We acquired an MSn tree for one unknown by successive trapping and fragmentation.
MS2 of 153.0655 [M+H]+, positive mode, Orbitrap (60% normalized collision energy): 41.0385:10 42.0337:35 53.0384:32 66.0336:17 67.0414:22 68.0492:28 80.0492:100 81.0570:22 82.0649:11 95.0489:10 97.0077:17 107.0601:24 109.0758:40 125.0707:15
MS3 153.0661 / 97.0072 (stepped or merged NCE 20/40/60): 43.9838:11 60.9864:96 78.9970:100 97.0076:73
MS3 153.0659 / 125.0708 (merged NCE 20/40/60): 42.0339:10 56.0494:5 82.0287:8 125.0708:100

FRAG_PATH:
C7H9N2O2+, minus CO gives C6H9N2O+
Formula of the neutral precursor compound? C7H8N2O2. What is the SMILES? Cc1cc(C(=O)O)c(C)nn1.
